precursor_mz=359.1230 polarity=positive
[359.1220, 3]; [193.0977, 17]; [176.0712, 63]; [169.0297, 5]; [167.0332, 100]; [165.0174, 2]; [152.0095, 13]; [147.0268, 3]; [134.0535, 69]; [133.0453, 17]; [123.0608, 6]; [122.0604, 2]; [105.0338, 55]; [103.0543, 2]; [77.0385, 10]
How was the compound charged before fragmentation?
[M+H]+
What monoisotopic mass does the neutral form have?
358.1151
Determine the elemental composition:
C19H19FN2O2S
Diagnostic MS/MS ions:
105.0338 = benzoyl, 77.0385 = phenyl
What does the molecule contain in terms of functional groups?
amide, thioether, benzene ring, aryl fluoride
Connectivity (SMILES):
O=C(CCNC(=O)c1ccccc1)NC1CCSc2c(F)cccc21
Instrument:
Bruker timsTOF Pro 2
Energy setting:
stepped 20/40/60 eV
CCS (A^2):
190.4
